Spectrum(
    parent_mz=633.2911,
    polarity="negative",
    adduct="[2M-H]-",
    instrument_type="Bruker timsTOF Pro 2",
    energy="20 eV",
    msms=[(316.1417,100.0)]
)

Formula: C15H19N5O3
